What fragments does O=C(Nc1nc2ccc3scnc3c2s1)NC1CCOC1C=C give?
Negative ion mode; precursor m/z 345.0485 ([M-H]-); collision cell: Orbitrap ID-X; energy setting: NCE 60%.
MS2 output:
[57.975, 2], [145.994, 5], [173.005, 21], [174.013, 4], [178.974, 31], [205.984, 100] "C8H4N3S2-"
